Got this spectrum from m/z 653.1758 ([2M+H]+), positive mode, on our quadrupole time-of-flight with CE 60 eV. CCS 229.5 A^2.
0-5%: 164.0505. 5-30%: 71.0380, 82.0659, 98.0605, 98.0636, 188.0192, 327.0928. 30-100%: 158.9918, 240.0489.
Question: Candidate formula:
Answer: C13H15FN4O3S
Question: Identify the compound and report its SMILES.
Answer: O=S(=O)(c1ccccc1F)N1CCC(O)(Cn2ccnn2)C1
